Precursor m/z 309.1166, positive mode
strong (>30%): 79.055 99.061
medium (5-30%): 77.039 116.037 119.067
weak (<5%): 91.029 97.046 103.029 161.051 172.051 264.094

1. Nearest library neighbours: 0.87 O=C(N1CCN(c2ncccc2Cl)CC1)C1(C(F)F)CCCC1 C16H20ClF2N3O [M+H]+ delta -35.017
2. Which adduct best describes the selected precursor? [M+H]+
3. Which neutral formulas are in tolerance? C14H14F2N4O2 (+2.7 ppm), C11H18ClF5N2 (+4.7 ppm), C14H23ClFO2P (-4.9 ppm), C11H21ClN4O2S (+6.3 ppm); 44 CHNOPSFCl formulas within 10 ppm
4. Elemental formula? C14H14F2N4O2
5. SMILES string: c1nc(C(N)=O)ccc1-c1noc(C2CCC(F)(F)CC2)n1
6. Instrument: Bruker timsTOF Pro 2
7. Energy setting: 60 eV
8. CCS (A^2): 174.8
